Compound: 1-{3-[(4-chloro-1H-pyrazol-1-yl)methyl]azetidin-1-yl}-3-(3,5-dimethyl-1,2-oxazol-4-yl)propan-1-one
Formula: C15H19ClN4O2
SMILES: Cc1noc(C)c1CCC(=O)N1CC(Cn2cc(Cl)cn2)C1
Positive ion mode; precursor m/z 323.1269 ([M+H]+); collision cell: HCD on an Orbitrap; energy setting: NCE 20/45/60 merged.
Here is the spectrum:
strong (>30%): 323.1268 [C15H20ClN4O2+] 173.0476 110.0598 [C6H8NO+]
medium (5-30%): 221.1286 [C12H17N2O2+] 155.0368 [C7H8ClN2+] 152.0705 [C8H10NO2+] 115.0055 [C4H4ClN2+] 68.0492 [C4H6N+]
weak (<5%): 143.0369 [C6H8ClN2+] 141.0212 [C6H6ClN2+] 103.0055 [C3H4ClN2+] 83.0489 [C5H7O+] 82.0648 [C5H8N+] 70.0649 [C4H8N+] 69.0332 [C4H5O+] 43.0177 [C2H3O+]
